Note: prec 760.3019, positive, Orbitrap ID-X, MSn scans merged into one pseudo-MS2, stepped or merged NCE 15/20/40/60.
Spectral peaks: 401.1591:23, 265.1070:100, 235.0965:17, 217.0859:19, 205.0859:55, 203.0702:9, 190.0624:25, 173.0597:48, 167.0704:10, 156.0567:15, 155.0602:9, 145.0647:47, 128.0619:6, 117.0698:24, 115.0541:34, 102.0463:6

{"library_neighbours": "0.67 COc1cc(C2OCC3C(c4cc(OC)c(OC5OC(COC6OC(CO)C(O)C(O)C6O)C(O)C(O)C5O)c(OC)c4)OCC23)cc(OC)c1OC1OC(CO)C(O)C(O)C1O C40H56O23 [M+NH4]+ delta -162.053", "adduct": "[M+NH4]+", "formula": "C34H46O18", "np_class": "Shikimates and Phenylpropanoids > Lignans", "groups": "alcohol, methoxy, glycoside, benzene ring", "smiles": "COc1cc(C2OCC3C(c4cc(OC)c(OC5OC(CO)C(O)C(O)C5O)c(OC)c4)OCC23)cc(OC)c1OC1OC(CO)C(O)C(O)C1O", "name": "Liriodendrin", "reported_from": "Eleutherococcus senticosus, Viscum album, among others"}
